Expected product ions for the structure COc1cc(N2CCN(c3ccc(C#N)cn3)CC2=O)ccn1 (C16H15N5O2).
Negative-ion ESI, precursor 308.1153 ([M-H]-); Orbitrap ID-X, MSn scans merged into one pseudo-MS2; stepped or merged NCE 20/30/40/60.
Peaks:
peaks <- data.frame(mz = c(41.998, 76.019, 103.030, 117.046, 130.041, 131.025, 133.041, 144.056, 149.072, 157.028, 158.036, 158.072, 172.051, 308.114),
  intensity = c(22, 21, 430, 107, 39, 76, 26, 52, 123, 59, 1000, 51, 40, 367),
  ion = c("CNO-", "C5H2N-", "C6H3N2-", "C7H5N2-", "C7H4N3-", "C7H3N2O-", "C7H5N2O-", "C8H6N3-", "C8H9N2O-", "C8H3N3O-", "C8H4N3O-", "C9H8N3-", "C9H6N3O-", "C16H14N5O2-"))
